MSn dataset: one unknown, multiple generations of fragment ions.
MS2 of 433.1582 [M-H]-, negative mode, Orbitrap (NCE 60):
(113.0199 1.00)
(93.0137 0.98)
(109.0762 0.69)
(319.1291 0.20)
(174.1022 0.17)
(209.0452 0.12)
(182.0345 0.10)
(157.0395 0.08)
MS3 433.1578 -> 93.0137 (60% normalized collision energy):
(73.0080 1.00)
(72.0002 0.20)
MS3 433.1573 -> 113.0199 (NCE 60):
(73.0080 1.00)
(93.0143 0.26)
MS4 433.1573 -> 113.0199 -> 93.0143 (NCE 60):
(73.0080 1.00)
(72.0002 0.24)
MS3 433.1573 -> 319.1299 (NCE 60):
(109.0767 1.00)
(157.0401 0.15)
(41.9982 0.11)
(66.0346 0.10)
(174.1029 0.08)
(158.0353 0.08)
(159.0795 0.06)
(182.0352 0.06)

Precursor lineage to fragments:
C23H19F2N6O- -(C17H17FN6O)-> C6H2F-
C23H19F2N6O- -(C17H16N6O)-> C6H3F2- -(FH)-> C6H2F-
Question: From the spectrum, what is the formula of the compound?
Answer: C23H20F2N6O
Question: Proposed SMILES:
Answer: c1(Nc2ccc(NC(=O)c3c(F)cccc3F)cc2)ccc(-n2nc(C)c(C)c2C)nn1
